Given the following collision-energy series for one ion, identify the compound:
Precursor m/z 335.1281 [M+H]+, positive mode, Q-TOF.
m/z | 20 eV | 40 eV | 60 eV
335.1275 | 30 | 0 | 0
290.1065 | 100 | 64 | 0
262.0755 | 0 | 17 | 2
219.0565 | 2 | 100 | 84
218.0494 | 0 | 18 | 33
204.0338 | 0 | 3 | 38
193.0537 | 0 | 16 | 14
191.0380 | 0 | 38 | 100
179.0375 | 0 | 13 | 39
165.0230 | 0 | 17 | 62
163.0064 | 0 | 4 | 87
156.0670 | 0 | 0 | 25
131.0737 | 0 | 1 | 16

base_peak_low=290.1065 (C15H17ClN3O+); base_peak_high=191.0380 (C10H8ClN2+)
Question: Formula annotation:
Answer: C16H19ClN4O2
Question: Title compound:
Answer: 3-[4-(5-chloro-2-cyanophenyl)piperazin-1-yl]oxolane-3-carboxamide
Question: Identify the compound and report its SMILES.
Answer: N#Cc1ccc(Cl)cc1N1CCN(C2(C(N)=O)CCOC2)CC1
